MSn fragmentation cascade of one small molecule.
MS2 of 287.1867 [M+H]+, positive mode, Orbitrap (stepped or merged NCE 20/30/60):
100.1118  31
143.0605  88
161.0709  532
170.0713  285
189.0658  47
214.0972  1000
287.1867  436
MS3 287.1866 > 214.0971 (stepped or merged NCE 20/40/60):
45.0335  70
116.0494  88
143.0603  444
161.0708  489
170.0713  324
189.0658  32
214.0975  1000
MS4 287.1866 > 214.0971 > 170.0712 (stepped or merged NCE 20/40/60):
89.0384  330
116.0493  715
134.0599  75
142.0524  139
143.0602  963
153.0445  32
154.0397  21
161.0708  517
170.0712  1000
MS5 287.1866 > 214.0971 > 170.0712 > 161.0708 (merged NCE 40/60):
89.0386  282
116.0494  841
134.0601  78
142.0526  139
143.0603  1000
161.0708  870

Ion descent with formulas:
C16H23N4O+ -(C4H11N)-> C12H12N3O+ -(C2H4O)-> C10H8N3+
Formula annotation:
C16H22N4O
Predicted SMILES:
CCN(CC)CCNC(=O)c1ccc2cc(N)ccc2n1
What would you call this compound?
6-amino-N-(2-(diethylamino)ethyl)quinoline-2-carboxamide
